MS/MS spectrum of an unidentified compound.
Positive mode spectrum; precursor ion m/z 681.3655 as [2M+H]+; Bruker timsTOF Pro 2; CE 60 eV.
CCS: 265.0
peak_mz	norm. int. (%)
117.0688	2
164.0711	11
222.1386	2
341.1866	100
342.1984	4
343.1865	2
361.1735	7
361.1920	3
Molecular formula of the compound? C20H24N2O3
Structure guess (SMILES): CC(C)c1cc(C(=O)N2CCOC(Cc3ccccc3)C2)cc(O)n1
